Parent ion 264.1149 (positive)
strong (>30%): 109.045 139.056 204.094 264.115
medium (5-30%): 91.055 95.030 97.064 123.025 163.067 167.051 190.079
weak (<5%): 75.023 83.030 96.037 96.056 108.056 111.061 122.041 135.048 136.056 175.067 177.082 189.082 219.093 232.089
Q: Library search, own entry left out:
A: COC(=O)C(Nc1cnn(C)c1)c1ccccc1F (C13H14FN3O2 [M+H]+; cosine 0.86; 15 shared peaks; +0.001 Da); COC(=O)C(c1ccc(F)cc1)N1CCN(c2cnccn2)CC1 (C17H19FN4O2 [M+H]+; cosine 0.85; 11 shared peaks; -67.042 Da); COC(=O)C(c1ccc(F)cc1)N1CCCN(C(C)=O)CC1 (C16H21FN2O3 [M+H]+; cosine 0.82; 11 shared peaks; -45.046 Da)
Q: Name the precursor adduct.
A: [M+H]+
Q: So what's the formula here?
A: C13H14FN3O2
Q: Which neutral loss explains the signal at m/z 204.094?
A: C2H4O2
Q: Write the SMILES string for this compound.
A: COC(=O)C(Nc1cnn(C)c1)c1ccc(F)cc1
Q: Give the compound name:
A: methyl 2-(4-fluorophenyl)-2-[(1-methyl-1H-pyrazol-4-yl)amino]acetate
Q: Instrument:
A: Bruker timsTOF Pro 2
Q: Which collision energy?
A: stepped 20/40/60 eV
Q: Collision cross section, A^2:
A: 161.4
